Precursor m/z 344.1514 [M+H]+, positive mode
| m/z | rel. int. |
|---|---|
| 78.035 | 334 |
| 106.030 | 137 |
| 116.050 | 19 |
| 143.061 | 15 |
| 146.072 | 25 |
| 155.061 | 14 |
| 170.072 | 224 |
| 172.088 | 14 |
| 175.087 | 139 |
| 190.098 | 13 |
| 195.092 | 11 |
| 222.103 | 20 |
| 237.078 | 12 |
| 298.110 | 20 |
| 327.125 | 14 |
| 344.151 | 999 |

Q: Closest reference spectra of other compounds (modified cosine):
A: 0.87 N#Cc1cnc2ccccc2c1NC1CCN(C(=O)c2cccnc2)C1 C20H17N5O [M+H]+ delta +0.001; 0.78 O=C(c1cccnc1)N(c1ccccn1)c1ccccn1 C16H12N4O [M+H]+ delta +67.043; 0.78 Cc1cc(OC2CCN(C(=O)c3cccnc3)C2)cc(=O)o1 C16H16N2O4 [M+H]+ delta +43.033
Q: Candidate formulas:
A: C20H17N5O (+2.4 ppm), C12H21F4N5S (-3.7 ppm), C15H23FN3O3P (-5.8 ppm), C17H27ClNO2P (-7.8 ppm); 47 CHNOPSFCl formulas within 10 ppm
Q: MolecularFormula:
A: C20H17N5O
Q: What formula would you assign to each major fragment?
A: 175.087 C10H11N2O+; 170.072 C10H8N3+; 106.030 C6H4NO+; 78.035 C5H4N+
Q: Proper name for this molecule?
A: 4-{[1-(pyridine-2-carbonyl)pyrrolidin-3-yl]amino}quinoline-3-carbonitrile
Q: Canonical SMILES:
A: c1(NC2CCN(C(=O)c3ccccn3)C2)c(C#N)cnc2ccccc12
Q: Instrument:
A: Bruker timsTOF Pro 2
Q: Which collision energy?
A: 20/40/60 eV combined
Q: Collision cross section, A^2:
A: 181.4
